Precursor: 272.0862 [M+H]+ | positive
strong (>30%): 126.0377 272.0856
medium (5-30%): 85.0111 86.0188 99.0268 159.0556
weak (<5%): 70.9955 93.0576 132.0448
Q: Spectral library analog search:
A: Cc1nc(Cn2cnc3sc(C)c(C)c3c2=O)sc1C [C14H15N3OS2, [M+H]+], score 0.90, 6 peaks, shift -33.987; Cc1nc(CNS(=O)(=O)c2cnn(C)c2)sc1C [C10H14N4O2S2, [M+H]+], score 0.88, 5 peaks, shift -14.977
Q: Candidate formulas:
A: C14H13N3OS (+3.7 ppm), C8H13ClF3N5 (-8.2 ppm), C9H13F4N3S (+8.5 ppm), C11H17N3OS2 (-8.8 ppm); 28 CHNOPSFCl formulas within 10 ppm
Q: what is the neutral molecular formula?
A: C14H13N3OS
Q: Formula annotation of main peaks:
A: 159.0556 C9H7N2O+, 126.0377 C6H8NS+
Q: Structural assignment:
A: CCc1csc(Cn2ncc3ccccc3c2=O)n1
Q: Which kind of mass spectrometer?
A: Bruker timsTOF Pro 2
Q: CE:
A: 20/40/60 eV combined
